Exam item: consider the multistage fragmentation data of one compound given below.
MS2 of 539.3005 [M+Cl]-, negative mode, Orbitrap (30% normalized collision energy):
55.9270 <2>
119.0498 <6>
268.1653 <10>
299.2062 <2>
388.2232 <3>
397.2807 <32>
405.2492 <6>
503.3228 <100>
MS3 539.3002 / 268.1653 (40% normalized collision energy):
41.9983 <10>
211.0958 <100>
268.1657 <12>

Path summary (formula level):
C27H44ClN4O5-, minus C14H22ClNO2 gives C13H22N3O3-
- Which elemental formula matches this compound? C27H44N4O5
- Resolved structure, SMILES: CCCCCC(=O)NC(Cc1ccc(O)cc1)C(=O)NC(C(=O)NCCCCCC(N)=O)C(C)CC
- State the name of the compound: dihexa
